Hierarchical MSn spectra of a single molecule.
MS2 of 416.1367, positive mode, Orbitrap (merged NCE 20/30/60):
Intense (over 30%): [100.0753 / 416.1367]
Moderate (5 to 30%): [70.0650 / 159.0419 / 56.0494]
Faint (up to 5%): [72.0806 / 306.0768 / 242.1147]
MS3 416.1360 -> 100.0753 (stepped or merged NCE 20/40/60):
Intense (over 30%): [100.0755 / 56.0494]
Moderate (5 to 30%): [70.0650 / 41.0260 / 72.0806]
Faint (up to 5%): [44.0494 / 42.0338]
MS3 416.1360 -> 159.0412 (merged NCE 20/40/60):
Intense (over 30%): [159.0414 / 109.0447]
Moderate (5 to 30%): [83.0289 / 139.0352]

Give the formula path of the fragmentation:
C21H23ClN3O4+ -(C16H13ClN2O3)-> C5H10NO+
Adduct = [M+H]+
Formula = C21H22ClN3O4
Smiles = CC(Oc1ccccc1Cl)C(=O)Nc1ccc2onc(CN3CCOCC3)c2c1
